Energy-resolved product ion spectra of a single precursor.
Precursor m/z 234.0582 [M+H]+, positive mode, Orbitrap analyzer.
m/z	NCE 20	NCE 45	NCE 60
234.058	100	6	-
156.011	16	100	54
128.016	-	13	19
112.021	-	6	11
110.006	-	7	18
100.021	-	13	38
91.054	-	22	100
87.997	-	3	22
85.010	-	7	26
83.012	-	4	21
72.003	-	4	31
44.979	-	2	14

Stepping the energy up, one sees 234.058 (C12H12NO2S+) lose its lead to 91.054 (C7H7+).
Major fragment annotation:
156.011 C6H6NO2S+; 128.016 C5H6NOS+; 112.021 C5H6NS+; 110.006 C5H4NS+; 100.021 C4H6NS+; 91.054 C7H7+
Top-ranked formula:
C12H11NO2S
Report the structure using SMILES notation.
s1c(Cc2ccccc2)nc(C)c1C(=O)O
